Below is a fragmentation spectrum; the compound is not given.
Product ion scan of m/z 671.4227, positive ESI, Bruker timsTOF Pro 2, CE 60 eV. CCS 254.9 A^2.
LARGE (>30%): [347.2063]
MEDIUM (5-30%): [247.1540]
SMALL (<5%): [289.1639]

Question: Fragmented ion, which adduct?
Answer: [2M+Na]+
Question: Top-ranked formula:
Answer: C16H28N4O3
Question: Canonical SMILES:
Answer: C(c1nn(C)c(=O)n1C)C1CCCCC1NC(=O)CC(C)(C)O
